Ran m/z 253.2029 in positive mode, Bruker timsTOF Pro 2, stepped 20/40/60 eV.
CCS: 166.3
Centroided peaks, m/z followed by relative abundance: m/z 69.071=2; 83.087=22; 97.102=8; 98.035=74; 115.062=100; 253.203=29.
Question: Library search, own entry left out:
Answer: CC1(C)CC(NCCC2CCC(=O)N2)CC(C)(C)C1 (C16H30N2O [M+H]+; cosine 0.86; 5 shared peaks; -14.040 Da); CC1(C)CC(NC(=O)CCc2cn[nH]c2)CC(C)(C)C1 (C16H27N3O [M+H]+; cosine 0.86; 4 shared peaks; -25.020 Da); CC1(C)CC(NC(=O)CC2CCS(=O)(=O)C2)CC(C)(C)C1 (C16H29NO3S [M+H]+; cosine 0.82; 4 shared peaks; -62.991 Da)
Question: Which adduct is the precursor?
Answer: [M+H]+
Question: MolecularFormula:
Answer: C13H24N4O
Question: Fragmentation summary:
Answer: 115.062 C3H7N4O+, 98.035 C3H4N3O+, 97.102 C7H13+, 83.087 C6H11+
Question: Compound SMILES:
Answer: CC(C)CCC1CCCC1NCc1nc(=O)[nH][nH]1
Question: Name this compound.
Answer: 5-({[2-(3-methylbutyl)cyclopentyl]amino}methyl)-2,3-dihydro-1H-1,2,4-triazol-3-one
